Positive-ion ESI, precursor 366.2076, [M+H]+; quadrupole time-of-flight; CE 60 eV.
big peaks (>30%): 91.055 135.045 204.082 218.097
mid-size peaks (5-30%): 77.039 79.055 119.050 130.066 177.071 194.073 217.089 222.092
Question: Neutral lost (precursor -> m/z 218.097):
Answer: C7H16O3
Question: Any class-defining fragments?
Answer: 91.055 = benzyl/tropylium, 77.039 = phenyl
Question: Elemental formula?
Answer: C23H27NO3
Question: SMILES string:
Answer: c1cccc2c1N(C(=O)c1ccccc1COC1CCOCC1)CCC2C
